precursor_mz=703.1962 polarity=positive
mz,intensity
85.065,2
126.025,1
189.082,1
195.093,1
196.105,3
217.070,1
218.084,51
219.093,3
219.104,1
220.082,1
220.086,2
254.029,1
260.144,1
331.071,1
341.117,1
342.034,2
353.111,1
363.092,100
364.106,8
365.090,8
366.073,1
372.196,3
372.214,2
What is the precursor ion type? [2M+Na]+
Empirical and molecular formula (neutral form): C14H20N4O2S2
Can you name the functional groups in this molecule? sulfonamide; pyrazole; thiazole
Best-matching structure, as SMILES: CCCC1CCc2nc(NS(=O)(=O)c3cnn(C)c3)sc2C1
Which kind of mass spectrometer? Bruker timsTOF Pro 2
Collision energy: 60 eV
CCS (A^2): 261.3
